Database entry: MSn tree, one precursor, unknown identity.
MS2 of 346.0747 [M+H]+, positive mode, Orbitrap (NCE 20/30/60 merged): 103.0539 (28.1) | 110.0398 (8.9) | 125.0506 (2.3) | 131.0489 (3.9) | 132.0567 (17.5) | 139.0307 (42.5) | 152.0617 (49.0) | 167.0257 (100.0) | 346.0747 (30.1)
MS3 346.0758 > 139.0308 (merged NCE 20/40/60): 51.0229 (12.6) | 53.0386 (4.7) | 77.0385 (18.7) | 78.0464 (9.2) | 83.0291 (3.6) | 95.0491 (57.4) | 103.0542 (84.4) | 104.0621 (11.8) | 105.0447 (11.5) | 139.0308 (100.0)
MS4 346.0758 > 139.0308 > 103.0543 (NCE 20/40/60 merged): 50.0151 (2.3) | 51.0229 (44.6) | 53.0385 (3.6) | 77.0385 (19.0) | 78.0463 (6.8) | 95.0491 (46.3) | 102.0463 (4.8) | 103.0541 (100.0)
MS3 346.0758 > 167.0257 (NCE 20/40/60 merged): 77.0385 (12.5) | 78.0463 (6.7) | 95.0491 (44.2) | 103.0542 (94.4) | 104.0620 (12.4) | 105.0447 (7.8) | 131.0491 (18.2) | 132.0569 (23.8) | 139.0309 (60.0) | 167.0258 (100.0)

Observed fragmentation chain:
C17H14ClFN3O2+ -(C9H6FN3O2)-> C8H8Cl+ -(ClH)-> C8H7+
C17H14ClFN3O2+ -(C8H6FN3O)-> C9H8ClO+
formula	C17H13ClFN3O2
smiles	O=C(Nc1n[nH]c2ccc(F)cc12)C1CCOc2ccc(Cl)cc21
